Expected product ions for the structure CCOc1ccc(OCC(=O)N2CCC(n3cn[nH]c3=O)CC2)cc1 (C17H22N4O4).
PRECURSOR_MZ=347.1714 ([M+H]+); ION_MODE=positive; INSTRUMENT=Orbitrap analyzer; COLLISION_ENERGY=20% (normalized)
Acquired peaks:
"mz","Abund (%)","label"
"169.108","100","C7H13N4O+"
"347.171","41","C17H23N4O4+"
"151.075","26","C9H11O2+"
"181.109","22","C8H13N4O+"
"84.081","21","C5H10N+"
"138.067","8","C8H10O2+"
"82.065","7","C5H8N+"
"262.144","6","C15H20NO3+"
"209.104","6","C9H13N4O2+"
"124.076","3","C7H10NO+"
"125.083","3","C7H11NO+"
"329.161","3","C17H21N4O3+"
